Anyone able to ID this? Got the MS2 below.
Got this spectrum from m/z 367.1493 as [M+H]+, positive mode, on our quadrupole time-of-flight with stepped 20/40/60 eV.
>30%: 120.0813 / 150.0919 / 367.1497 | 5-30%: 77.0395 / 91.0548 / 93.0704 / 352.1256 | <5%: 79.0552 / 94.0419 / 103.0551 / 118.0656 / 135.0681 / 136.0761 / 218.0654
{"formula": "C16H17F3N6O", "smiles": "COc1c(C)cnc(CN(C)c2cc(C(F)(F)F)nc3ncnn23)c1C"}
